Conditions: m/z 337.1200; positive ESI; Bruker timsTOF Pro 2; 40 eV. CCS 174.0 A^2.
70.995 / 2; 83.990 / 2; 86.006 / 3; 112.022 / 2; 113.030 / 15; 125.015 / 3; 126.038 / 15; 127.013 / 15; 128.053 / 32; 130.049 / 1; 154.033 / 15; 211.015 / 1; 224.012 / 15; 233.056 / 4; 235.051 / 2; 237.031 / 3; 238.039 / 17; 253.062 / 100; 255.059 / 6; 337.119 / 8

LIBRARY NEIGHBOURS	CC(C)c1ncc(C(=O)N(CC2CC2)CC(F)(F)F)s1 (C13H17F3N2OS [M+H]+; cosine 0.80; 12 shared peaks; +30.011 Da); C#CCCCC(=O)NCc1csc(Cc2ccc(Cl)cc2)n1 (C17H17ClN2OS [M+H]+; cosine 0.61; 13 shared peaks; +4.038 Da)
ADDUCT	[M+H]+
CANDIDATE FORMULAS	C14H19F3N2O2S (+2.4 ppm), C11H21ClN6O2S (-2.4 ppm), C12H23ClF2O6 (-7.1 ppm); 81 CHNOPSFCl formulas within 10 ppm
FORMULA	C14H19F3N2O2S
FRAGMENTS	253.062 C9H12F3N2OS+; 238.039 C8H9F3N2OS+; 128.053 C6H10NS+; 126.038 C6H8NS+; 113.030 C5H7NS+
SMILES	CC(C)c1ncc(C(=O)N(CC(F)(F)F)C2CCCOC2)s1
